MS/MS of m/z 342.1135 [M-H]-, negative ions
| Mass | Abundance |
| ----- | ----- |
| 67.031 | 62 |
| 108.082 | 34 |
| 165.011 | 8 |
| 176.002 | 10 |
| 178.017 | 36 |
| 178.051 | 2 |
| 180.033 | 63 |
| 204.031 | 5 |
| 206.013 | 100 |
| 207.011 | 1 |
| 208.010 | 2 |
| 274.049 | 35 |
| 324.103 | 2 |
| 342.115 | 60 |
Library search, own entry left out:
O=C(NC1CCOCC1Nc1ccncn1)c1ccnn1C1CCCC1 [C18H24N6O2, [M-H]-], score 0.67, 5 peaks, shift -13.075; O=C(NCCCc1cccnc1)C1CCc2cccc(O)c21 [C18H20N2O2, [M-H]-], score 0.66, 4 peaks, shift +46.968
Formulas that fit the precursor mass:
C13H27FNO2PS2 (+0.8 ppm), C11H22FN3O6S (-1.6 ppm), C17H18ClN5O (+2.3 ppm), C14H28Cl2NO2P (-7.9 ppm), C17H23F2NS2 (-9.4 ppm); 66 CHNOPSFCl formulas within 10 ppm
Formula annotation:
C17H18ClN5O
Identify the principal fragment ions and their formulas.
274.049 C12H9ClN5O-, 206.013 C9H5ClN3O-, 180.033 C8H7ClN3-, 178.017 C8H5ClN3-, 176.002 C8H3ClN3-, 67.031 C3H3N2-
Annotation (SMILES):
Cn1c(NC(=O)c2ccnn2C2CCCC2)nc2cc(Cl)ccc21
Instrument:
Bruker timsTOF Pro 2
Which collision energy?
40 eV
Collision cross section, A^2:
186.2
